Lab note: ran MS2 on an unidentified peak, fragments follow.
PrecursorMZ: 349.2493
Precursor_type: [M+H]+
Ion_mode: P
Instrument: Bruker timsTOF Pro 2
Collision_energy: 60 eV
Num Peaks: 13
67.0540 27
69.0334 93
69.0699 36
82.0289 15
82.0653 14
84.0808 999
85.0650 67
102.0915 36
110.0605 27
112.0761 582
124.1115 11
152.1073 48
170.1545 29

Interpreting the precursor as [M+H]+ gives M = 349.2493 - 1.0073, i.e. 348.2420 Da.
Formula: C20H32N2O3, +2.1 ppm, RDBE 6 (one of 17 candidates at 10 ppm).
Key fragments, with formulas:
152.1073 C9H14NO+, loss of C11H19NO2
112.0761 C6H10NO+, loss of C14H23NO2
102.0915 C5H12NO+, loss of C15H21NO2
85.0650 C5H9O+, loss of C15H24N2O2
84.0808 C5H10N+, loss of C15H23NO3; tetrahydropyridinium (piperidine type)
69.0699 C5H9+, loss of C15H24N2O3
69.0334 C4H5O+, loss of C16H28N2O2
Confirmed: O=C(C1CC1)N1CCCC(C(=O)N(CC2CCCO2)C2CCCC2)C1 (C20H32N2O3).
Exact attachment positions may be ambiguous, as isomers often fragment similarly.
